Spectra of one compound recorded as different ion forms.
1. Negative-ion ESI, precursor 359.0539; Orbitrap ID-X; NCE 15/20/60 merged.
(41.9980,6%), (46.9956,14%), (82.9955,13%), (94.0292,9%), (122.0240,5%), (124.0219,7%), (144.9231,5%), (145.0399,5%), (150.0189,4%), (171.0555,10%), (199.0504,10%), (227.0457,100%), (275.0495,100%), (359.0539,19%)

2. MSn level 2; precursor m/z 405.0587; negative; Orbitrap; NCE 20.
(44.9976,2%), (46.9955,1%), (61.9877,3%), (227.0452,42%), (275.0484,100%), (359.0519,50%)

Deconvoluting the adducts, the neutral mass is 360.0612 from 359.0539 as [M-H]-; 360.0605 from 405.0587 as [M+HCOO]-.
FORMULA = C17H16N2O3S2
FRAGMENTS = from the [M-H]- precursor, 275.0495 C13H11N2O3S-, 227.0457 C12H7N2O3-, 199.0504 C11H7N2O2-, 82.9955 C4H3S-, 46.9956 CH3S-
SMILES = CSc1ncccc1C(=O)NCC(O)(c1ccoc1)c1cccs1
